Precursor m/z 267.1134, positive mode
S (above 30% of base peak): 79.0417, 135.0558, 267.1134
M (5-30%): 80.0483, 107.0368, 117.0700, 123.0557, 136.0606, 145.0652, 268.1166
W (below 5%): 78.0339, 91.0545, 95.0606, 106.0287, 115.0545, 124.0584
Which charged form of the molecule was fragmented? [M+H]+
Q: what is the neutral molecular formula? C16H14N2O2
Interpret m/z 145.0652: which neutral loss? C6H6N2O
Which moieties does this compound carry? amide; benzene ring; pyridine; furan
Structural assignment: O=C(NCCc1cc2ccccc2o1)c1ccncc1
MS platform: Bruker timsTOF Pro 2
Which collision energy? 20/40/60 eV combined
Collision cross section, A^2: 163.9
